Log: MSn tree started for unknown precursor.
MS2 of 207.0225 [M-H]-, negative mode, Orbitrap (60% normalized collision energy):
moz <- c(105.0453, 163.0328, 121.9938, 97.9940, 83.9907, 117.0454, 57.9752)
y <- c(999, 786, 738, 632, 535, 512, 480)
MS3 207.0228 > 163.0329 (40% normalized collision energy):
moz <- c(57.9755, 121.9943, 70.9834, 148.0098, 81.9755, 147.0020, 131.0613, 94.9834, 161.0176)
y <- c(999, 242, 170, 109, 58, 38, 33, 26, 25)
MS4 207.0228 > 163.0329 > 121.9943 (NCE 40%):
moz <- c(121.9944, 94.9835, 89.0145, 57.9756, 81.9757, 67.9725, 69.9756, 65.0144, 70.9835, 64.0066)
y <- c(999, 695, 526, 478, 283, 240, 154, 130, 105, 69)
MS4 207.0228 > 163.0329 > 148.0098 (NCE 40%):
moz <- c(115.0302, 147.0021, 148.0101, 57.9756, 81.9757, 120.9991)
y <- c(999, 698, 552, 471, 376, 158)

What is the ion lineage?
C9H7N2O2S- -(CO2)-> C8H7N2S- -(C3H5)-> C5H2N2S-
C9H7N2O2S- -(CO2)-> C8H7N2S- -(CH3)-> C7H4N2S-
FORMULA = C9H8N2O2S
NAME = 6-cyclopropylimidazo[2,1-b][1,3]thiazole-5-carboxylic acid
SMILES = O=C(O)c1c(C2CC2)nc2sccn12
